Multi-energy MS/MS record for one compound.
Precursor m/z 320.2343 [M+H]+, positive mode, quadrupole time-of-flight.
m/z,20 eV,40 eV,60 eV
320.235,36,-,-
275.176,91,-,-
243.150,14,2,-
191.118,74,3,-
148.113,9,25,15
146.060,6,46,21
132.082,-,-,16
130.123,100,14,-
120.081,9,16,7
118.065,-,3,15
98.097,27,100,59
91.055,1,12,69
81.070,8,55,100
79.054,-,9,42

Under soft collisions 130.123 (C7H16NO+) leads; under hard collisions 81.070 (C6H9+) leads.
Formula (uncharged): C18H29N3O2. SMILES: COC1CCCCC1NC(=O)NCc1ccc(CN(C)C)cc1.
